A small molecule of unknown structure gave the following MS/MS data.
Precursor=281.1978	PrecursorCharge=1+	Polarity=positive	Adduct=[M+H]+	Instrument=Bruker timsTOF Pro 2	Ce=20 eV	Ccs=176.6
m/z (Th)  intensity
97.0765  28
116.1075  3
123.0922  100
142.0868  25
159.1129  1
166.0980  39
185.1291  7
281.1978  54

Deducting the [M+H]+ adduct from the precursor gives 281.1978 - 1.0073 = 280.1905 Da.
Neutral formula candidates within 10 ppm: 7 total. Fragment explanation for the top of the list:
C14H24N4O2 +2.1 ppm, 100%
C12H29N2O3P -3.8 ppm, 22%
C9H25ClN8 +5.2 ppm, 21%
Chosen: C14H24N4O2. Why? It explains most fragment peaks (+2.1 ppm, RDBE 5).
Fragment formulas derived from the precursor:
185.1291 C9H17N2O2+, loss of C5H8N2
166.0980 C8H12N3O+, loss of C6H13NO
142.0868 C7H12NO2+, loss of C7H13N3
123.0922 C7H11N2+, loss of C7H14N2O2
116.1075 C6H14NO+, loss of C8H11N3O
97.0765 C5H9N2+, loss of C9H16N2O2
Which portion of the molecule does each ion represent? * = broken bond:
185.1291 *C(C)NC(=O)N1CC(C)OC(C)C1
166.0980 *C(=O)NC(C)c1cnn(C)c1C
142.0868 *C(=O)N1CC(C)OC(C)C1
123.0922 *C(C)c1cnn(C)c1C
Correct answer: Cc1c(C(C)NC(=O)N2CC(C)OC(C)C2)cnn1C with formula C14H24N4O2
